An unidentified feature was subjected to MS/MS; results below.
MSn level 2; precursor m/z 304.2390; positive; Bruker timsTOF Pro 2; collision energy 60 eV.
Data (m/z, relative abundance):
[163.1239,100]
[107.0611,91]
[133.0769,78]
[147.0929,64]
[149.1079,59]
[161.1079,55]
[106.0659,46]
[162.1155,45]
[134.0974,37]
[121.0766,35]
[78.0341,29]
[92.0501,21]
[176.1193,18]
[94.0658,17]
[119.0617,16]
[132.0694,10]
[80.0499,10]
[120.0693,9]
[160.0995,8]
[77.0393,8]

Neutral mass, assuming [M+H]+: 304.2390 - 1.0073 = 303.2317 Da.
Of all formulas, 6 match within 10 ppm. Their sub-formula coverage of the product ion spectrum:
C18H29N3O +2.2 ppm, 100%
C16H34NO2P -3.3 ppm, 29%
C17H34ClNO -3.9 ppm, 14%
We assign C18H29N3O, which fits the MS/MS peaks best (+2.2 ppm; RDBE = 6).
Explaining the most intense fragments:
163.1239 C10H15N2+, loss of C8H15NO
161.1079 C10H13N2+, loss of C8H17NO
149.1079 C9H13N2+, loss of C9H17NO
147.0929 C9H11N2+, loss of C9H19NO
133.0769 C8H9N2+, loss of C10H21NO
107.0611 C6H7N2+, loss of C12H23NO
106.0659 C7H8N+, loss of C11H22N2O
Structural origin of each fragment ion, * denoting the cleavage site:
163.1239 *Cc1ccc(N2CCCC2)nc1
161.1079 *Cc1ccc(N2CCCC2)nc1
149.1079 *c1ccc(N2CCCC2)nc1
147.0929 *c1ccc(N2CCCC2)nc1
The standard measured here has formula C18H29N3O and structure CC(C)C1OCCC1CNCc1ccc(N2CCCC2)nc1.
